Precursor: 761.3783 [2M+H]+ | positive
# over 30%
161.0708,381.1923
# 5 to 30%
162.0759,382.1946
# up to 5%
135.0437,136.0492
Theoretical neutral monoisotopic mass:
380.1848
Neutral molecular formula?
C21H24N4O3
Which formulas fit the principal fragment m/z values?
381.1923 C21H25N4O3+; 161.0708 C9H9N2O+; 135.0437 C8H7O2+
Index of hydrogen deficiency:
12
Give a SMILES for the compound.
COc1cccc(C(=O)N2CCN(C(=O)c3ccc(NC4CC4)nc3)CC2)c1
What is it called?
N-cyclopropyl-5-[4-(3-methoxybenzoyl)piperazine-1-carbonyl]pyridin-2-amine
Instrument:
Bruker timsTOF Pro 2
Which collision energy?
40 eV
CCS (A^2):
276.1
